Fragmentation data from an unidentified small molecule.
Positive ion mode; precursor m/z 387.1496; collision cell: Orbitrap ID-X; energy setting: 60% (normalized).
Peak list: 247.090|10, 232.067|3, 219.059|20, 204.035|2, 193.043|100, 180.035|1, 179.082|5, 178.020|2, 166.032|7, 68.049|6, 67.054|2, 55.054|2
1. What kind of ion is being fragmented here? [M+H]+
2. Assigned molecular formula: C19H22N4O3S
3. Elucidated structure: COc1ccc2sc(N3CCC(N4CC(=O)N(C5CC5)C4=O)CC3)nc2c1
